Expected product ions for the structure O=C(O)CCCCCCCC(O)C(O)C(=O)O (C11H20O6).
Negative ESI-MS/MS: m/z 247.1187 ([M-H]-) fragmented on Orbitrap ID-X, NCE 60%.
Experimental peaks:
m/z, intensità
44.9978, 18
56.9978, 2
58.0057, 2
72.9928, 43
75.0084, 100
124.0164, 2
125.0970, 4
127.1127, 5
171.1026, 18
